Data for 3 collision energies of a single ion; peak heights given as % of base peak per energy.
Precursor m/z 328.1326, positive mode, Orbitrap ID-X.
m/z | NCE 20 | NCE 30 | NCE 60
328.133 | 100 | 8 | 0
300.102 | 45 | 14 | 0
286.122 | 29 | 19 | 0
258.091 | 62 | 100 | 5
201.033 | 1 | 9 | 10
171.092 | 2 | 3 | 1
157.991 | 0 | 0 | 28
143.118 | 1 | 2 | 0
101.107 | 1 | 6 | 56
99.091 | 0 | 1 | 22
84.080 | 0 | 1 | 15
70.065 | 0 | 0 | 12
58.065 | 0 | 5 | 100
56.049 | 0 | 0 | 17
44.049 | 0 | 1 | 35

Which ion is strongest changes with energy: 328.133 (C14H22N3O4S+) at the low end, 58.065 (C3H8N+) at the high end.
What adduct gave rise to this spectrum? [M+H]+. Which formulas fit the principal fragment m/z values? 300.102 C12H18N3O4S+; 286.122 C12H20N3O3S+; 258.091 C10H16N3O3S+; 157.991 C5H4NO3S+; 101.107 C5H13N2+; 99.091 C5H11N2+; 84.080 C5H10N+; 70.065 C4H8N+. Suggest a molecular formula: C14H21N3O4S. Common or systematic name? 1-{4-[(4-ethoxypyridin-3-yl)sulfonyl]-1,4-diazepan-1-yl}ethan-1-one. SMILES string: CCOc1ccncc1S(=O)(=O)N1CCCN(C(C)=O)CC1.
